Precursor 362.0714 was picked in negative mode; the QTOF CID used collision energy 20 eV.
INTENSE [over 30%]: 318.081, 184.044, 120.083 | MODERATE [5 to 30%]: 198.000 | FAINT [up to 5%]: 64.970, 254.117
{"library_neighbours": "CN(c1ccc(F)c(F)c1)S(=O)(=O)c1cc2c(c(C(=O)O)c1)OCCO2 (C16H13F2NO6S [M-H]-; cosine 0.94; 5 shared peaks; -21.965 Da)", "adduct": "[M-H]-", "candidate_formulas": "C17H17NO6S (+2.8 ppm), C12H24Cl2FN3S2 (+3.9 ppm), C13H10F5N5O2 (+8.8 ppm), C17H14FNO7 (+8.9 ppm); 113 CHNOPSFCl formulas within 10 ppm", "formula": "C17H17NO6S", "precursor_ion": "C17H16NO6S-", "neutral_losses": "CO2 (carbon dioxide) to 318.081", "smiles": "CCN(c1ccccc1)S(=O)(=O)c1cc2c(c(C(=O)O)c1)OCCO2"}
